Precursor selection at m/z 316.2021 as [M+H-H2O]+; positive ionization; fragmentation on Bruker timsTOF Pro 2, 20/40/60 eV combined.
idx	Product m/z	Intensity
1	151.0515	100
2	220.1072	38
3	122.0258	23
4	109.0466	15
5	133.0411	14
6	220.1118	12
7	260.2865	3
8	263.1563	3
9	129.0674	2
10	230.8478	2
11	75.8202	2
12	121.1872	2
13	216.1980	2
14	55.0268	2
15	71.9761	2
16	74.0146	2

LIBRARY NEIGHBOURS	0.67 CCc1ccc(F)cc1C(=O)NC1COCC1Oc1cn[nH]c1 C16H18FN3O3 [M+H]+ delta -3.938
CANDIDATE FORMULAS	C18H27N3O3 (+0.4 ppm), C13H28ClN7O (+3.0 ppm), C11H24FN9O2 (+5.1 ppm), C15H31N3O3S (-9.7 ppm); 17 CHNOPSFCl formulas within 10 ppm
FORMULA	C18H27N3O3
NAME	5-[2-(2-hydroxy-2-methylcyclohexyl)pyrrolidine-1-carbonyl]-1-methyl-1H-pyrrole-3-carboxamide
SMILES	Cn1cc(C(N)=O)cc1C(=O)N1CCCC1C1CCCCC1(C)O
